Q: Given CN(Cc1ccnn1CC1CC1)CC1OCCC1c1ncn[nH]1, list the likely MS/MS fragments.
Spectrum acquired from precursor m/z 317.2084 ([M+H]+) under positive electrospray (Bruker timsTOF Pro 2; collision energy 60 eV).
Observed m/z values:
peak_list = [(77.040, 4.9), (78.035, 4.6), (80.050, 32.2), (81.046, 100.0), (82.041, 4.6), (91.055, 11.4), (92.050, 4.4), (93.058, 19.9), (94.065, 10.3), (95.061, 20.0), (96.056, 4.8), (107.061, 57.9), (108.082, 7.3), (110.072, 18.1), (119.061, 21.9), (120.069, 9.0), (122.072, 7.5), (124.088, 4.3), (135.093, 7.3), (152.083, 16.0)]
CCS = 172.3
